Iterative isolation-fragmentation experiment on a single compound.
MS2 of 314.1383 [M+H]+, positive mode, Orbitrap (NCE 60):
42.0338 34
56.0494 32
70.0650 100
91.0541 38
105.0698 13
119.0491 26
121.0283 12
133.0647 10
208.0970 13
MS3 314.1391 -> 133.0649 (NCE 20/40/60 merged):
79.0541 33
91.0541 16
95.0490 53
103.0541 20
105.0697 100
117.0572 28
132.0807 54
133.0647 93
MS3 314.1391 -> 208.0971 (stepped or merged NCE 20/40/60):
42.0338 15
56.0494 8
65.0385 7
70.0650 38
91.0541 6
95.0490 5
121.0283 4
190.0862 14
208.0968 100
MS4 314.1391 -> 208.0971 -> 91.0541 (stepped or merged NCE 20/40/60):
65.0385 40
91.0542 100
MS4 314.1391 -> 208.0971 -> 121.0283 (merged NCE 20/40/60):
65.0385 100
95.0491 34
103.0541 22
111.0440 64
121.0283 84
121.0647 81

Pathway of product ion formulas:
C18H20NO4+ -(C9H11NO3)-> C9H9O+
C18H20NO4+ -(C7H6O)-> C11H14NO3+ -(C4H7NO3)-> C7H7+
C18H20NO4+ -(C7H6O)-> C11H14NO3+ -(C4H9NO)-> C7H5O2+
1. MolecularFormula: C18H19NO4
2. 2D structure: O=C(O)c1cccc(OCCN2CCOc3ccccc3C2)c1
